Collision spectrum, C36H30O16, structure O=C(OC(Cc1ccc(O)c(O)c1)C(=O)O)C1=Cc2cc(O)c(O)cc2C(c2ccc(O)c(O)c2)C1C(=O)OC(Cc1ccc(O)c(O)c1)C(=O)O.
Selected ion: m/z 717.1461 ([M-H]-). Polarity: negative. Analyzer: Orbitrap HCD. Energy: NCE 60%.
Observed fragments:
m/z, intensidad, asignación
72.992, 22, C2HO3-
109.029, 89, C6H5O2-
135.044, 74, C8H7O2-
159.044, 37, C10H7O2-
179.034, 20, C9H7O4-
187.039, 60, C11H7O3-
199.039, 12, C12H7O3-
215.034, 19, C12H7O4-
229.013, 100, C12H5O5-
243.029, 100, C13H7O5-
253.049, 14, C15H9O4-
267.065, 69, C16H11O4-
269.081, 20, C16H13O4-
277.049, 22, C17H9O4-
293.045, 27, C17H9O5-
295.060, 67, C17H11O5-
307.060, 11, C18H11O5-
309.076, 15, C18H13O5-
321.076, 18, 
339.050, 15, C18H11O7-
